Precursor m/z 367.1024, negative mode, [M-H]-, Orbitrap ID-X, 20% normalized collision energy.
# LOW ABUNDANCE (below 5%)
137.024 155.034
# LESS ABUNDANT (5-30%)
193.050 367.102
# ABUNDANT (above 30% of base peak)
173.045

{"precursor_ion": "C17H19O9-", "formula": "C17H20O9", "rdbe": "8", "class": "Alcohols and polyols", "smiles": "COc1cc(C=CC(=O)OC2C(O)CC(O)(C(=O)O)CC2O)ccc1O", "name": "4-Feruloylquinic acid"}
